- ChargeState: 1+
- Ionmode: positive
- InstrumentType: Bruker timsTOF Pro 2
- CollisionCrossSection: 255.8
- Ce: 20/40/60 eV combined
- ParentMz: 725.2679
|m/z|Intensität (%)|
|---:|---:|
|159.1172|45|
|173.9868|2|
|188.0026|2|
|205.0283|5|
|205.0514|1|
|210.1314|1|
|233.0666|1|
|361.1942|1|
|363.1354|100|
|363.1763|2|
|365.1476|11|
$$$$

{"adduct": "[2M+H]+", "formula": "C18H22N2O4S", "fragments": "159.1172 C12H15+", "smiles": "CNS(=O)(=O)c1cc(C(=O)NC2(c3cccc(C)c3)CCCC2)co1"}
